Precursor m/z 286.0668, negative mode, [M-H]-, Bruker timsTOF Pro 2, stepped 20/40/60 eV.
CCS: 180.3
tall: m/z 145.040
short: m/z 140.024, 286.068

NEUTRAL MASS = 287.0728
FORMULA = C14H13N3O2S
PRECURSOR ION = C14H12N3O2S-
FRAGMENTS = 145.040 C8H5N2O-
GROUPS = amide; benzene ring; thiophene; imidazole
SMILES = c1cc2[nH]c(=O)[nH]c2cc1CNC(=O)c1ccc(C)s1
